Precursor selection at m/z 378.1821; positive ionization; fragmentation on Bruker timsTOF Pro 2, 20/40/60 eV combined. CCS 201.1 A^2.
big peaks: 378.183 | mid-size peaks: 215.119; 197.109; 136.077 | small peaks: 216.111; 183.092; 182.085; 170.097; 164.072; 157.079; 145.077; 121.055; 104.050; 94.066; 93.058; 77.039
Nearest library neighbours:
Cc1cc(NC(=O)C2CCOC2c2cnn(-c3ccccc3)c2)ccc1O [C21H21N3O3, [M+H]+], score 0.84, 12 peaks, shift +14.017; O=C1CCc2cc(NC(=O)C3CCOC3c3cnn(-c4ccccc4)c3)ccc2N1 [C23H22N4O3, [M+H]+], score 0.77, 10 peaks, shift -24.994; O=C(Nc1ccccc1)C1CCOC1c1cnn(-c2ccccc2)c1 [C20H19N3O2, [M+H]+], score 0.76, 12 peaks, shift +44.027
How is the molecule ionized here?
[M+H]+
What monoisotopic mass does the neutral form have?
377.1739
Formula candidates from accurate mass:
C22H23N3O3 (+2.3 ppm), C12H24FN9O2S (-2.5 ppm), C13H30Cl2FN5O2 (-3.3 ppm), C12H29F2N5O2S2 (+4.6 ppm); 73 CHNOPSFCl formulas within 10 ppm
What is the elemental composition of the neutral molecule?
C22H23N3O3
List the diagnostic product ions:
77.039 = phenyl
Structure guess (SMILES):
c1cccc(-n2cc(C3OCCC3C(=O)Nc3ccc(OC)cc3C)cn2)c1
